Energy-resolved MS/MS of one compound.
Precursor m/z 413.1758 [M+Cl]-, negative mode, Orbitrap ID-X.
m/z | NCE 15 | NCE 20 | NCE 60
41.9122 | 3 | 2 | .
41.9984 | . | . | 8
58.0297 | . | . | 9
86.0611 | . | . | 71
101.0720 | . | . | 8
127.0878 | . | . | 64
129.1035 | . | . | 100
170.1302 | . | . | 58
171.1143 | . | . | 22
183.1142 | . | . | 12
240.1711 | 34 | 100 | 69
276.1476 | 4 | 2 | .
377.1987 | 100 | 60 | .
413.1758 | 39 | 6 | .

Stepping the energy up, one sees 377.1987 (C19H26FN4O3-) lose its lead to 129.1035 (C6H13N2O-).
Question: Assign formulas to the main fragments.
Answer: 377.1987 C19H26FN4O3-; 240.1711 C12H22N3O2-; 183.1142 C9H15N2O2-; 171.1143 C8H15N2O2-; 170.1302 C8H16N3O-; 129.1035 C6H13N2O-; 127.0878 C6H11N2O-; 86.0611 C4H8NO-
Question: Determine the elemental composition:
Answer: C19H27FN4O3
Question: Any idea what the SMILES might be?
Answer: CC(C)C(=O)NCCNC(=O)C1CCCN(C(=O)Nc2ccccc2F)C1
